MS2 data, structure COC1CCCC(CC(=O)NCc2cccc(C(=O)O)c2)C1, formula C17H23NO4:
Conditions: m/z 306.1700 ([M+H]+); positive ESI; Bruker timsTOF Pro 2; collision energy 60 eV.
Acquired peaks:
Large [30-100%]: 77.0389,135.0448 | Medium [5-30%]: 79.0546,81.0702,89.0391,91.0548,95.0860,107.0497,119.0502 | Small [0-5%]: 65.0389,67.0548,93.0706,117.0341,133.0289
Ion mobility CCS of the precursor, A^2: 175.9
